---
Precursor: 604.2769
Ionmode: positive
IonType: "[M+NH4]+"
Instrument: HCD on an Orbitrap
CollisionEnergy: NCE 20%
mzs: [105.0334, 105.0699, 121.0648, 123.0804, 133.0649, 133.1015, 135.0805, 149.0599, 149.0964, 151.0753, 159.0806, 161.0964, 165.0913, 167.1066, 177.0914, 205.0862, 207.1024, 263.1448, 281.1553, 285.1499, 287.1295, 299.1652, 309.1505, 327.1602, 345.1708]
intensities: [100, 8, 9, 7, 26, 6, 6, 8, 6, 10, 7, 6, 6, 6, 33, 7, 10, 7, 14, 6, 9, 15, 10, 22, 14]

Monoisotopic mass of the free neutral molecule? 586.2414
Which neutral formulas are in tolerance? C31H38O11 (+2.8 ppm), C34H28F2N8 (+4.4 ppm), C22H44ClFO14 (+4.6 ppm); 291 CHNOPSFCl formulas within 5 ppm
Best-fit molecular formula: C31H38O11
Write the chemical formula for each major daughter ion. 345.1708 C20H25O5+; 327.1602 C20H23O4+; 299.1652 C19H23O3+; 281.1553 C19H21O2+; 207.1024 C12H15O3+; 177.0914 C11H13O2+; 133.0649 C9H9O+; 105.0334 C7H5O+
